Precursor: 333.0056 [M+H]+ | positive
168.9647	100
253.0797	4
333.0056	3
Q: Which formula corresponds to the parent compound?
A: C15H13BrN2S
Q: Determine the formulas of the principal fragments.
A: 253.0797 C15H13N2S+, 168.9647 C7H6Br+
Q: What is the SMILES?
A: Cc1ccc2nc(SCc3ccc(Br)cc3)[nH]c2c1
Q: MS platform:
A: Orbitrap ID-X
Q: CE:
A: NCE 30%
